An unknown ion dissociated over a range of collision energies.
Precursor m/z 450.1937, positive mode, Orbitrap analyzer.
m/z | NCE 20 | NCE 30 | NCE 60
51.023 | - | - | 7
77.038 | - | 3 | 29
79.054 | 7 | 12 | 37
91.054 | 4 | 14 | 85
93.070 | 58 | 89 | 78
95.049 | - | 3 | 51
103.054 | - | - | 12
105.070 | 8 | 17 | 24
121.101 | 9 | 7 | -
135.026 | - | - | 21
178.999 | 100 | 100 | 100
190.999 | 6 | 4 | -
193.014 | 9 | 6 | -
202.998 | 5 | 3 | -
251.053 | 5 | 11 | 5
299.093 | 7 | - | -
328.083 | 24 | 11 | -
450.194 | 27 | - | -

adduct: [M+H]+
formula: C27H31NOS2
smiles: CCN(CC=CC#CC(C)(C)C)Cc1cccc(OCc2cc(-c3ccsc3)cs2)c1
